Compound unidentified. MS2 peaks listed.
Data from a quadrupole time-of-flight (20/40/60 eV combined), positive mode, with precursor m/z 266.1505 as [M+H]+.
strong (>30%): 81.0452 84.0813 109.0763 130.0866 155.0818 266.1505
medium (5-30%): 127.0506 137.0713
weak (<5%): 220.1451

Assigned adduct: [M+H]+. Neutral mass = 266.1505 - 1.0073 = 265.1432 Da.
Accurate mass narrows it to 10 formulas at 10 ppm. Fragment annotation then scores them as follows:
C10H20FN3O4 -2.1 ppm, 33%
C13H19N3O3 +2.2 ppm, 100%
C11H21F2N3S +3.0 ppm, 60%
C7H20N7O2P +6.1 ppm, 96%
C11H16FN7 -7.2 ppm, 60%
Consensus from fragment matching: C13H19N3O3 (+2.2 ppm error, RDBE 6).
Fragment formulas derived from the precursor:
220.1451 C12H18N3O+, loss of formic acid (or H2O + CO) (CH2O2)
137.0713 C7H9N2O+, loss of C6H11NO2
130.0866 C6H12NO2+, loss of C7H8N2O
109.0763 C6H9N2+, loss of C7H11NO3
84.0813 C5H10N+, loss of C8H10N2O3; tetrahydropyridinium (piperidine type)
81.0452 C4H5N2+, loss of C9H15NO3
These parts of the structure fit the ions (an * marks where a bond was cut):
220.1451 *C1CCCCN1C(=O)Cc1cnn(CC)c1
137.0713 *C(=O)Cc1cnn(CC)c1
130.0866 *N1CCCCC1C(=O)O
109.0763 *Cc1cnn(CC)c1
Hence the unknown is CCn1cc(CC(=O)N2CCCCC2C(=O)O)cn1, corresponding to C13H19N3O3.
